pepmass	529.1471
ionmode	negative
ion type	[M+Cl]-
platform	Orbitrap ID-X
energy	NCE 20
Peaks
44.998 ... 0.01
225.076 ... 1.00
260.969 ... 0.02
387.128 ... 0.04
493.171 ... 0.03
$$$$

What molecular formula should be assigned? C24H30O11. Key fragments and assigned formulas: 493.171 C24H29O11-, 387.128 C17H23O10-, 225.076 C11H13O5-. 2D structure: CC(O)C(O)(Cc1ccc(O)cc1)C(=O)OCc1ccc(OC2OC(CO)C(O)C(O)C2O)cc1. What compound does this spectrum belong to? challenge-204.
